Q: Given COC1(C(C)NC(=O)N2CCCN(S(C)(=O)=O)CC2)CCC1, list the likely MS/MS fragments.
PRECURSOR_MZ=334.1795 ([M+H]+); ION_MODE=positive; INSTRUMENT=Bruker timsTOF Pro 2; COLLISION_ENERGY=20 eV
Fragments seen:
TALL, >30%: 302.1540 / 179.0858. MEDIUM, 5-30%: 334.1809 / 205.0648. SHORT, <5%: 222.0915.
